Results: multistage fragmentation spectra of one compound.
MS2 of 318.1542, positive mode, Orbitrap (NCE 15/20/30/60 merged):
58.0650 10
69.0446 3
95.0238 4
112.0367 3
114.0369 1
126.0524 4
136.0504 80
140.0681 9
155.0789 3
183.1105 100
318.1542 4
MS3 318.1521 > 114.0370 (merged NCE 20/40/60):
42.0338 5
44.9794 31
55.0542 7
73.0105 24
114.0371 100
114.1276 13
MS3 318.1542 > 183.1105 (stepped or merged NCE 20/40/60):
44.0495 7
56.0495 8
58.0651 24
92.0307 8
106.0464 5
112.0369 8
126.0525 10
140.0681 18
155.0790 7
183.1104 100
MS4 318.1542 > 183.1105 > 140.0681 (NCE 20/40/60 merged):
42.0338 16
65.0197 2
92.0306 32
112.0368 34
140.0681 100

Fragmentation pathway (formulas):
C13H19F3N5O+ -(C6H5N3O)-> C7H14F3N2+ -(C2H5N)-> C5H9F3N+
{"adduct": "[M+H]+", "formula": "C13H18F3N5O", "smiles": "Cc1nccc(NC(=O)N2CCCN(CC(F)(F)F)CC2)n1"}
